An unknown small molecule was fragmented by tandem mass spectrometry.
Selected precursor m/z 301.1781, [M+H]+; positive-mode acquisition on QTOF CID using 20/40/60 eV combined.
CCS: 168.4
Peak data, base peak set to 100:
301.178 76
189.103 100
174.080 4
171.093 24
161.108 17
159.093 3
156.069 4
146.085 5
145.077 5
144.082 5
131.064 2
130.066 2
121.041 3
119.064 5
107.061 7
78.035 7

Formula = C15H20N6O
Smiles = CC1CN(c2ccccn2)CC1C(=O)N(C)Cc1nnc[nH]1
